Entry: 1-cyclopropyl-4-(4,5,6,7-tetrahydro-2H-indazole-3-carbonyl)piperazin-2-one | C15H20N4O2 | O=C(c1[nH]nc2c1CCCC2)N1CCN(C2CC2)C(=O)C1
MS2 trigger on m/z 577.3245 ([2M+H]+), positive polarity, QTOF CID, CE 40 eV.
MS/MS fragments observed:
[149.0714]=25 = C8H9N2O+, [192.1144]=13 = C10H14N3O+, [232.1084]=10 = C12H14N3O2+, [261.1720]=37 = C14H21N4O+,
[289.1667]=100 = C15H21N4O2+
Ion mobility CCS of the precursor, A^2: 239.4
